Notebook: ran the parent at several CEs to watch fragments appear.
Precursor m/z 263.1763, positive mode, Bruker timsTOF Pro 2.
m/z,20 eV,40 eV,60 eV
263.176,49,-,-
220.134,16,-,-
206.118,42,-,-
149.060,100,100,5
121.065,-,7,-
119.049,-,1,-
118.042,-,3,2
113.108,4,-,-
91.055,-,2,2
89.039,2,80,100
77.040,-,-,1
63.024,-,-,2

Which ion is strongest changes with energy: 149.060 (C9H9O2+) at the low end, 89.039 (C7H5+) at the high end.
adduct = [M+H]+
fragments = 220.134 C13H18NO2+; 206.118 C12H16NO2+; 149.060 C9H9O2+; 89.039 C7H5+
formula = C15H22N2O2
smiles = COCc1ccc(C(=O)N2CCCN(C)CC2)cc1
